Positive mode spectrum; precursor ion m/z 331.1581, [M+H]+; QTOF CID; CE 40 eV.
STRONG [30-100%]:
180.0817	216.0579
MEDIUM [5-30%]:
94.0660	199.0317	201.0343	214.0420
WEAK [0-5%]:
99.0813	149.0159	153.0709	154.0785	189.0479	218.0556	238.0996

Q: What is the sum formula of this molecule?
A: C19H23ClN2O
Q: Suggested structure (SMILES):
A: Clc1cccc(C(Cc2cccnc2)NCC2CCOCC2)c1
Q: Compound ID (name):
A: [1-(3-chlorophenyl)-2-(pyridin-3-yl)ethyl][(oxan-4-yl)methyl]amine
